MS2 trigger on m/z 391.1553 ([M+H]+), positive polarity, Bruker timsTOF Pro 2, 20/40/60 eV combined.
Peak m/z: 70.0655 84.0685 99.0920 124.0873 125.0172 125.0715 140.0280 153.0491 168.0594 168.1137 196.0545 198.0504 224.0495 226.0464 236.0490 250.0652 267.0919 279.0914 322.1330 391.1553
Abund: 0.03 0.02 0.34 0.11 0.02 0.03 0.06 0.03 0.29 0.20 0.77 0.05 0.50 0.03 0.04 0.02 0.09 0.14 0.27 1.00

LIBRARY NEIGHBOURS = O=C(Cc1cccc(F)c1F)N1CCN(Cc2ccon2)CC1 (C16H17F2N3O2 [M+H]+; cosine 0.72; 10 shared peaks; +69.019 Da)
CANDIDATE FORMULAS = C10H28ClN8O2PS (-0.5 ppm), C17H22N6O3S (+1.6 ppm), C20H18F4N4 (+3.2 ppm); 131 CHNOPSFCl formulas within 10 ppm
FORMULA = C17H22N6O3S
FRAGMENTS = 322.1330 C14H20N5O2S+, 279.0914 C12H15N4O2S+, 267.0919 C11H15N4O2S+, 196.0545 C8H10N3OS+, 168.1137 C8H14N3O+, 168.0594 C7H10N3S+, 124.0873 C6H10N3+, 99.0920 C5H11N2+
SMILES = O=C(Cc1csc(N2CCCNC2=O)n1)N1CCN(Cc2ccon2)CC1
